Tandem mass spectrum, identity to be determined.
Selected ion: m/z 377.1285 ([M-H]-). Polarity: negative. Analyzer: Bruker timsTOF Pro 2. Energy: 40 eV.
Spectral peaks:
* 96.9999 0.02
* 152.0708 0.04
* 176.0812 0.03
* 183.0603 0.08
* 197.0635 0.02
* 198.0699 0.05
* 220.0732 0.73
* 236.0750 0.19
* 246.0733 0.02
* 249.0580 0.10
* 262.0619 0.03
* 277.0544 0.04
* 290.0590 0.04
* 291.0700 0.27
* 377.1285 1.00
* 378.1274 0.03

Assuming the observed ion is [M-H]-, M is 377.1285 + 1.0073 = 378.1358 Da.
Formula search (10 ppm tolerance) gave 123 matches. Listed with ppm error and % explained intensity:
C17H22N4O4S -1.1 ppm, 96%
C12H23ClN8O2S +1.2 ppm, 96%
C18H15FN8O +1.3 ppm, 94%
C11H23N8O3PS +1.7 ppm, 96%
C15H16F2N8O2 -1.7 ppm, 88%
Fragment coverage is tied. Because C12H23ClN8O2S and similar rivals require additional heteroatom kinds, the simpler C17H22N4O4S is chosen (-1.1 ppm; RDBE 9).
Given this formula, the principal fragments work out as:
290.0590 C13H12N3O3S-, loss of morpholine (C4H9NO)
198.0699 C8H12N3OS-, loss of C9H9NO3
183.0603 C8H11N2OS-, loss of C9H10N2O3
152.0708 C8H10NO2-, loss of C9H11N3O2S
Taken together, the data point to N1(Cc2csc(NC(=O)c3coc(C4CCOCC4)n3)n2)CCOCC1 (C17H22N4O4S).
